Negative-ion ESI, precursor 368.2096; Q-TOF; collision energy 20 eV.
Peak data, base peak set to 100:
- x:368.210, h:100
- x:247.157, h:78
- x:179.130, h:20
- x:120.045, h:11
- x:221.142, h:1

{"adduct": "[M-H]-", "formula": "C20H27N5O2", "fragments": "247.157 C13H19N4O-, 179.130 C9H15N4-, 120.045 C7H6NO-", "smiles": "CCc1nc(C2CCN(C(=O)CC(C)NC(=O)c3ccccc3)CC2)n[nH]1"}
